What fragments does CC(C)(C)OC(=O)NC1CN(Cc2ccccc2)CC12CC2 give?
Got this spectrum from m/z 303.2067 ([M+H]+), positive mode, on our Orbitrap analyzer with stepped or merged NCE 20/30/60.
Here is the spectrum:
<p m="91.0544" h="100"/> = C7H7+ | <p m="94.0653" h="3"/> = C6H8N+ | <p m="120.0808" h="4"/> = C8H10N+ | <p m="186.1280" h="14"/> = C13H16N+ | <p m="203.1544" h="3"/> = C13H19N2+ | <p m="247.1443" h="85"/> = C14H19N2O2+ | <p m="303.2066" h="11"/> = C18H27N2O2+
